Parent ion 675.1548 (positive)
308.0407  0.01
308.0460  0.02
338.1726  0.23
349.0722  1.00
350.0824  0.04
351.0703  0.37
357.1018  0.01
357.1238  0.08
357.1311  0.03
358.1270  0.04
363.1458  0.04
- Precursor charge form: [2M+Na]+
- Formula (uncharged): C18H15ClN2O2
- Write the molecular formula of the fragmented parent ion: C36H30Cl2N4NaO4+
- Instrument: Bruker timsTOF Pro 2
- Which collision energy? 20 eV
- CCS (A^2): 265.1
